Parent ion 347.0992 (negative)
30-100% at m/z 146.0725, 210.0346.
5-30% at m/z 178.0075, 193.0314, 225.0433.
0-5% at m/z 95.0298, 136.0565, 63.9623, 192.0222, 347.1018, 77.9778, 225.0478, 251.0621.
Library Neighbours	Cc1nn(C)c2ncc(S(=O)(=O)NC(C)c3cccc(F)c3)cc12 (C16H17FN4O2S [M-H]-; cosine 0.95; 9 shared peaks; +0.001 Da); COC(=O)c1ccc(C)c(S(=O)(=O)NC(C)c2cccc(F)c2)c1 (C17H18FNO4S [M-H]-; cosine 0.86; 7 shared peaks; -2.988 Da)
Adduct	[M-H]-
Candidate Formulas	C10H16F4N4O5 (+2.3 ppm), C16H17FN4O2S (+2.4 ppm), C10H19F3N4O4S (-4.1 ppm), C19H19F2O2P (-7.5 ppm); 98 CHNOPSFCl formulas within 10 ppm
Formula	C16H17FN4O2S
Smiles	Cc1nn(C)c2ncc(S(=O)(=O)NC(C)c3ccc(F)cc3)cc12
Name	N-[1-(4-fluorophenyl)ethyl]-1,3-dimethyl-1H-pyrazolo[3,4-b]pyridine-5-sulfonamide
Instrument	Bruker timsTOF Pro 2
Collision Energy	40 eV
Ccs	177.9
